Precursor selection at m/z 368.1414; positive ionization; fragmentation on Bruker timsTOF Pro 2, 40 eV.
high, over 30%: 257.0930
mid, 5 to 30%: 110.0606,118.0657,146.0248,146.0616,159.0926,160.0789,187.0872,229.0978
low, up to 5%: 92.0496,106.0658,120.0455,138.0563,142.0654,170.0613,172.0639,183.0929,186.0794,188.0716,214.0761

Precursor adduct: [M+H]+. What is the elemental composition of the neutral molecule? C20H18FN3O3. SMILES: c1c(NC(=O)Cc2c(C)noc2C)cccc1C(=O)Nc1cccc(F)c1.
